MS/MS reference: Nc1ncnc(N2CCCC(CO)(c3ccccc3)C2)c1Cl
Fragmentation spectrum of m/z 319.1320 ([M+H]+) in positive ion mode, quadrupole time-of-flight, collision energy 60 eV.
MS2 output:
- above 30% of base peak: 91.055 118.017 128.062 129.009 129.070 144.020 145.028 157.028
- 5-30%: 95.048 100.990 115.055 117.009 127.055 130.017 137.083 141.070 142.078 143.025 169.028 171.043
Collision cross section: 169.2
